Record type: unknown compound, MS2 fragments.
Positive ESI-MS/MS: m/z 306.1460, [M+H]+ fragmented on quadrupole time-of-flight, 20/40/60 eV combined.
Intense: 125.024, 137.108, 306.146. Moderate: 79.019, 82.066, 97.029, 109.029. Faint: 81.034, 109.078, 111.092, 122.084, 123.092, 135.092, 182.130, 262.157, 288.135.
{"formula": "C15H19N3O4", "smiles": "n1c(C)c(C(C)C(=O)NCc2ccc(C(=O)O)o2)c(C)n1C"}
